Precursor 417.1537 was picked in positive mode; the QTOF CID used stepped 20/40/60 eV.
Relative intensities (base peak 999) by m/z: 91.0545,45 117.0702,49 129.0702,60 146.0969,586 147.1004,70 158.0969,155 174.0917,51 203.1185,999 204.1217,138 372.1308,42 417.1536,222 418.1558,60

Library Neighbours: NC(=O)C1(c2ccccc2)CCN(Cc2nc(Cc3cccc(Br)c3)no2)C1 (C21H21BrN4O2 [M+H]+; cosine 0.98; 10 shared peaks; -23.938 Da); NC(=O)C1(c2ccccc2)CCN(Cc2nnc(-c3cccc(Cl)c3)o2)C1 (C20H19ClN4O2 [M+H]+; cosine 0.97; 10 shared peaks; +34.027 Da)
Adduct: [M+H]+
Candidate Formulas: C14H19F3N10S (-0.7 ppm), C21H19F3N4O2 (+1.0 ppm), C15H29O11P (+4.0 ppm), C16H28ClF2N2O4P (+5.0 ppm), C17H15F3N10 (+7.4 ppm); 178 CHNOPSFCl formulas within 10 ppm
Formula: C21H19F3N4O2
Groups: amide; tertiary amine; benzene ring; pyrrolidine; trifluoromethyl
Name: 3-phenyl-1-({3-[3-(trifluoromethyl)phenyl]-1,2,4-oxadiazol-5-yl}methyl)pyrrolidine-3-carboxamide
Smiles: NC(=O)C1(c2ccccc2)CCN(Cc2nc(-c3cccc(C(F)(F)F)c3)no2)C1
